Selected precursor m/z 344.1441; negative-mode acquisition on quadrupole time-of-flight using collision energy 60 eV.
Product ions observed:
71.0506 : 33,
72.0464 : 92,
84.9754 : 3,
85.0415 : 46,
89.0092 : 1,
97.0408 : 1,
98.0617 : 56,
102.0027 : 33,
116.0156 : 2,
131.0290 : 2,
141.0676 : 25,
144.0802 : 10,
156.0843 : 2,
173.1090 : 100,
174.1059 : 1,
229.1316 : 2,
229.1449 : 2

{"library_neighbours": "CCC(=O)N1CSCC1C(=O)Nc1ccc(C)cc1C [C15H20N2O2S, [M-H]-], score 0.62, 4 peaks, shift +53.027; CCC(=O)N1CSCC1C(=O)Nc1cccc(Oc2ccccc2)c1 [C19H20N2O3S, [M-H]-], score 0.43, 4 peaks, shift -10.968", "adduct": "[M-H]-", "formula": "C18H23N3O2S", "fragments": "173.1090 C11H13N2-, 98.0617 C5H8NO-, 72.0464 C3H6NO-", "smiles": "CCC(=O)N1CSCC1C(=O)NCCc1c[nH]c2cc(C)ccc12", "name": "N-[2-(6-methyl-1H-indol-3-yl)ethyl]-3-propanoyl-1,3-thiazolidine-4-carboxamide"}
